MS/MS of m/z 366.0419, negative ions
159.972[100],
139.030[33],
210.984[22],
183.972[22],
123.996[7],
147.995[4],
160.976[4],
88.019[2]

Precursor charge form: [M-H]-. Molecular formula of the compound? C16H15Cl2N3O3. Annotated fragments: 210.984 C9H5Cl2N2-; 139.030 C9H3N2-. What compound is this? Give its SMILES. CC1(C(=O)O)CCN(C(=O)c2ccn(-c3ccc(Cl)c(Cl)c3)n2)C1. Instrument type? Bruker timsTOF Pro 2. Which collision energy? 60 eV. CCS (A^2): 195.3.
